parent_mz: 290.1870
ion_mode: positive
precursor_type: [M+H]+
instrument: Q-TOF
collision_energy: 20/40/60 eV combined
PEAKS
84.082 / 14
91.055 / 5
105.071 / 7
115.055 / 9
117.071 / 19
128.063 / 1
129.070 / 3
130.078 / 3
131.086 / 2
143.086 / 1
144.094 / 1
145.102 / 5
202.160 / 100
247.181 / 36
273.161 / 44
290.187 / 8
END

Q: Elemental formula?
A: C16H23N3O2
Q: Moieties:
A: amide; tertiary amine; urea; benzene ring; piperidine
Q: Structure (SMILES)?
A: Cc1ccccc1C1CCN(C(C)C(=O)NC(N)=O)CC1
